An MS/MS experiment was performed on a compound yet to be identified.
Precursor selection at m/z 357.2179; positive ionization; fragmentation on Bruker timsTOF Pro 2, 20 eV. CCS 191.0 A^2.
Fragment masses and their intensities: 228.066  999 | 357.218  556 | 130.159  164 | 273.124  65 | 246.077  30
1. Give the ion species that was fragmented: [M+H]+
2. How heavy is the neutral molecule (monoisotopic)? 356.2100
3. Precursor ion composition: C21H29N2O3+
4. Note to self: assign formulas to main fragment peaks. 273.124 C15H17N2O3+, 228.066 C13H10NO3+, 130.159 C8H20N+
5. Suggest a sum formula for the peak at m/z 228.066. C13H10NO3+
6. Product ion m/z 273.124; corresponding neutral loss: C6H12
7. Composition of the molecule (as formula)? C21H28N2O3
8. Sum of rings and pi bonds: 9
9. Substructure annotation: amide; phenol; benzene ring; pyridine
10. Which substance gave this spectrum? N-ethyl-N-(2-ethylbutyl)-5-(4-hydroxyphenyl)-6-methyl-2-oxo-1,2-dihydropyridine-3-carboxamide
11. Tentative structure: Cc1[nH]c(=O)c(C(=O)N(CC)CC(CC)CC)cc1-c1ccc(O)cc1
